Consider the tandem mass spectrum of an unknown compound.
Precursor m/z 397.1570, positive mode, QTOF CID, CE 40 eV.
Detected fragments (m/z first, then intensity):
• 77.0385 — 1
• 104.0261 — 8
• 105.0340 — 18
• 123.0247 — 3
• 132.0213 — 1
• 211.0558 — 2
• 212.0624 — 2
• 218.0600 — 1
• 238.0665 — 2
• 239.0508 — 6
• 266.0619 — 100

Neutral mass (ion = [M+H]+): 397.1570 - 1.0073 = 396.1497 Da.
Of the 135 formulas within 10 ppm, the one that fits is C22H21FN2O4 (+3.0 ppm, RDBE 13).
What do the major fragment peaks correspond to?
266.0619 C16H9FNO2+, loss of C6H13NO2
105.0340 C7H5O+, loss of C15H17FN2O3; benzoyl
104.0261 C7H4O+, loss of C15H18FN2O3
These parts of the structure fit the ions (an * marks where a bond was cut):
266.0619 *C(=O)c1ccccc1-c1ncc(-c2ccc(F)cc2)o1
105.0340 *C(=O)c1ccccc1*
104.0261 *C(=O)c1ccccc1*
Final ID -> CCN(CC)C(=O)COC(=O)c1ccccc1-c1ncc(-c2ccc(F)cc2)o1 | C22H21FN2O4
